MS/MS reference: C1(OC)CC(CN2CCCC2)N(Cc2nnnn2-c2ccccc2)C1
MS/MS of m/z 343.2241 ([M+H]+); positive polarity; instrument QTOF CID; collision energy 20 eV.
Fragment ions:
[84.0815:12.2] [C5H10N+],
[98.0968:2.6] [C6H12N+],
[114.0916:7.6] [C6H12NO+],
[126.0916:2.9] [C7H12NO+],
[128.1073:100.0] [C7H14NO+],
[197.1654:22.1] [C11H21N2O+],
[212.1189:2.0],
[244.1449:9.4],
[272.1508:3.4] [C14H18N5O+],
[343.2245:68.4] [C18H27N6O+]
Ion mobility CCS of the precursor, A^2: 183.4
